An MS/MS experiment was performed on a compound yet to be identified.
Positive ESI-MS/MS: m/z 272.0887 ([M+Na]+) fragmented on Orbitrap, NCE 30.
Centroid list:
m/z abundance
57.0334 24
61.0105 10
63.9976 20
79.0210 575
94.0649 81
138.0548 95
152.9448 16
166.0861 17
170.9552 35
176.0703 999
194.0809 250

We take [M+Na]+, so the intact neutral weighs 272.0887 - 22.9892 = 249.0995 Da.
Even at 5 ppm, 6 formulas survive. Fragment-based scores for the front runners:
C8H16ClN5O2 +0.9 ppm, 65%
C7H16N5O3P +1.6 ppm, 69%
C11H17F2NOS -1.7 ppm, 47%
C13H15NO4 -2.5 ppm, 69%
Candidate C13H15NO4 preferred (-2.5 ppm, RDBE 7); candidates such as C7H16N5O3P achieve the same coverage only with more heteroatom kinds.
Reading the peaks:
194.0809 C10H12NO3+, loss of C3H3NaO
176.0703 C10H10NO2+, loss of C3H5NaO2
94.0649 C6H8N+, loss of C7H7NaO4
The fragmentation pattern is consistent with COc1ccc(C)cc1N1CC(C(=O)O)CC1=O, formula C13H15NO4.
